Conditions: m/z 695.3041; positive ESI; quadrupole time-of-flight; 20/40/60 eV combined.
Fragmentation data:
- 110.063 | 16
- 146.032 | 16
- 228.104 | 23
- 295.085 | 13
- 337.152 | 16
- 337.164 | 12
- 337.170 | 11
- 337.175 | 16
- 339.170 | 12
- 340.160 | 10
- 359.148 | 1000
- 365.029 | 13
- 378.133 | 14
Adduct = [2M+Na]+
Formula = C19H20N4O2
Groups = amide; benzene ring; piperidine; furan
Smiles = CN(c1cccnn1)C1CCN(C(=O)c2cc3ccccc3o2)CC1
